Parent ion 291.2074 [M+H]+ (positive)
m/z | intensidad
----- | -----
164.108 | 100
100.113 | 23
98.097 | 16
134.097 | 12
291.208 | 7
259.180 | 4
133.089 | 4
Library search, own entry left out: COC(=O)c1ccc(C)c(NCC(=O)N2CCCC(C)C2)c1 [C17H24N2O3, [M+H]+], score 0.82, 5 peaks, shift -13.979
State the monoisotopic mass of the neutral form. 290.1994
Chemical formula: C17H26N2O2
Major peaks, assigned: 259.180 C16H23N2O+; 164.108 C10H14NO+; 134.097 C9H12N+; 133.089 C9H11N+; 100.113 C6H14N+; 98.097 C6H12N+
In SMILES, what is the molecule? c1cc(COC)cc(NC(C)C(=O)N2CCC(C)CC2)c1
Which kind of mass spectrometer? Bruker timsTOF Pro 2
Energy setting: 20 eV
Collision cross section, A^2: 174.0
